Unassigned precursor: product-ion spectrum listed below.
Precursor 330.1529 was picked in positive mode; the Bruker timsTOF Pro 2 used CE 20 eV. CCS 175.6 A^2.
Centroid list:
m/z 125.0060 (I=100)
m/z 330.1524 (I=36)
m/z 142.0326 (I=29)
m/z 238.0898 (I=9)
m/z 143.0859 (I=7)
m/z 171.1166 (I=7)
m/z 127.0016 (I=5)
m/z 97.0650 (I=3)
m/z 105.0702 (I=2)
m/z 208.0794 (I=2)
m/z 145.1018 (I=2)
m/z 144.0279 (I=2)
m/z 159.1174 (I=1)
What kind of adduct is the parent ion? [M+H]+
What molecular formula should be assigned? C19H23NO2S
Identify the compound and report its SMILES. Cc1ccccc1C1(CNC(=O)c2sccc2C)CCOCC1
What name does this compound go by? 3-methyl-N-{[4-(2-methylphenyl)oxan-4-yl]methyl}thiophene-2-carboxamide
